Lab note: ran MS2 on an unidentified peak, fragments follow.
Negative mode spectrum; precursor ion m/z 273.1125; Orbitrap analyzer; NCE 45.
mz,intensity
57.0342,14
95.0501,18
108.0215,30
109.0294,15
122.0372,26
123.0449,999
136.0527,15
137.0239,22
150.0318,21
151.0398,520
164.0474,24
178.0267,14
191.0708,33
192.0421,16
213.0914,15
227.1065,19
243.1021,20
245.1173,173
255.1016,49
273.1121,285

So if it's [M-H]-, the molecule itself is 273.1125 + 1.0073 = 274.1198 Da.
Filtering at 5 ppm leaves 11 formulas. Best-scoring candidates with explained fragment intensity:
C11H19ClN4O2 +0.4 ppm, 98%
C10H19N4O3P +1.1 ppm, 98%
C16H18O4 -2.7 ppm, 100%
C9H15FN6O3 +3.0 ppm, 86%
C7H17F3N6S +3.7 ppm, 81%
Result: C16H18O4 (-2.7 ppm, RDBE 8). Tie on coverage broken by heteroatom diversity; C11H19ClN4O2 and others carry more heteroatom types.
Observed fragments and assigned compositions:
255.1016 C16H15O3-, loss of water (H2O)
245.1173 C15H17O3-, loss of carbon monoxide (CO)
191.0708 C11H11O3-, loss of C5H6O
151.0398 C8H7O3-, loss of C8H10O
123.0449 C7H7O2-, loss of C9H10O2
108.0215 C6H4O2-, loss of C10H13O2
Here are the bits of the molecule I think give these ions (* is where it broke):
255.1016 *C1=C(C)C(=O)C2C(C)C=CC3CCC(=O)CC32C1=O
What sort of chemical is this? Organooxygen compounds / Carbonyl compounds
Taken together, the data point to CC1=C(O)C(=O)C23CC(=O)CCC2C=CC(C)C3C1=O (C16H18O4).
Chiral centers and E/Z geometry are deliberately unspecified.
